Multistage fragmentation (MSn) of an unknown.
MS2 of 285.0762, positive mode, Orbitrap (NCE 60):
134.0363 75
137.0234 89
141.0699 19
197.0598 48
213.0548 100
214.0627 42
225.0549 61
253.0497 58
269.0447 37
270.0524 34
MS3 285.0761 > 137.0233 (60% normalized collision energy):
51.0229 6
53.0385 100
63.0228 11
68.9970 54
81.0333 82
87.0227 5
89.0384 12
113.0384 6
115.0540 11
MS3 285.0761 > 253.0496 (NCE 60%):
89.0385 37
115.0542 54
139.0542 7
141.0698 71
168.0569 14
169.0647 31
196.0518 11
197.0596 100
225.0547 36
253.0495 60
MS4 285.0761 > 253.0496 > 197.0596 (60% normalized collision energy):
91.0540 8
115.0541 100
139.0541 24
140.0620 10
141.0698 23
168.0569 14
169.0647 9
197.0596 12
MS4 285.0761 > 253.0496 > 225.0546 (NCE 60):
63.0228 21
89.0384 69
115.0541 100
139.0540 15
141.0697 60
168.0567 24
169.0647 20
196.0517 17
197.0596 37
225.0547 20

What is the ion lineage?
C16H13O5+ -(CH4O)-> C15H9O4+ -(C2O2)-> C13H9O2+
C16H13O5+ -(CH4O)-> C15H9O4+ -(CO)-> C14H9O3+
{"adduct": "[M+H]+", "formula": "C16H12O5", "class": "Isoflavonoids", "np_class": "Shikimates and Phenylpropanoids / Isoflavonoids", "name": "3'-Methoxydaidzein", "smiles": "COc1cc(-c2coc3cc(O)ccc3c2=O)ccc1O", "reported_from": "Dalbergia odorifera, Tephrosia purpurea, Tephrosia pumila and 4 more"}
